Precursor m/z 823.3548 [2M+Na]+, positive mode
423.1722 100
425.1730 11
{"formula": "C22H28N2O3S", "instrument": "Bruker timsTOF Pro 2", "collision_energy": "20 eV", "ccs": "284.1"}
